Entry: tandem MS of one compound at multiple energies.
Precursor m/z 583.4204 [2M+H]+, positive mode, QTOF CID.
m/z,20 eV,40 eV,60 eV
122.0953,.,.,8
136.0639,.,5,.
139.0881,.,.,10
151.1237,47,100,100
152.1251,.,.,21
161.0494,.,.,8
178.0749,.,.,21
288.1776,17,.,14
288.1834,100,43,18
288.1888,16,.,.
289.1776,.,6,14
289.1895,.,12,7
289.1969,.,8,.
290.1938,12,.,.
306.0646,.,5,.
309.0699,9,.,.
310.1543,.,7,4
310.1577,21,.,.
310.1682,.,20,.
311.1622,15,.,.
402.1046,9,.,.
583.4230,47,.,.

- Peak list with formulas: 151.1237 C9H15N2+
- Elemental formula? C15H25N5O
- Elucidated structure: CCc1nn(C)c(CC)c1CNc1nnc(C(C)(C)C)o1
- Which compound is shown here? 5-tert-butyl-N-[(3,5-diethyl-1-methyl-1H-pyrazol-4-yl)methyl]-1,3,4-oxadiazol-2-amine
